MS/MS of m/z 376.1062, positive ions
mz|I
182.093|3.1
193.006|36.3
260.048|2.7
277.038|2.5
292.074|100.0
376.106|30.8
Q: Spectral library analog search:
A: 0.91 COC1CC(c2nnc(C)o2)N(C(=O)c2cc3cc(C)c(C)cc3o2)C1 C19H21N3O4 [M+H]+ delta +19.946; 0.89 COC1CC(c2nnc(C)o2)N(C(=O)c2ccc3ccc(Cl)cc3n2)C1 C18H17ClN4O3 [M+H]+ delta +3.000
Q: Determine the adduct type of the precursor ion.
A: [M+H]+
Q: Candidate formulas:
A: C18H18ClN3O4 (+0.9 ppm), C13H21ClF3N3O2S (-1.6 ppm), C14H19F2N5OS2 (-2.6 ppm), C14H19F5NO3P (-8.9 ppm); 130 CHNOPSFCl formulas within 10 ppm
Q: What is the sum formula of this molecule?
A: C18H18ClN3O4
Q: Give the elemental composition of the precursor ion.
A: C18H19ClN3O4+
Q: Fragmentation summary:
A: 292.074 C15H15ClNO3+; 193.006 C10H6ClO2+; 182.093 C8H12N3O2+
Q: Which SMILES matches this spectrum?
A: COC1CC(c2nnc(C)o2)N(C(=O)c2oc3c(Cl)cccc3c2C)C1
Q: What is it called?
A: 2-[(2R,4R)-1-(7-chloro-3-methyl-1-benzofuran-2-carbonyl)-4-methoxypyrrolidin-2-yl]-5-methyl-1,3,4-oxadiazole
Q: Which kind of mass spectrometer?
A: Bruker timsTOF Pro 2
Q: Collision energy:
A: 20 eV
Q: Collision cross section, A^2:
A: 185.3
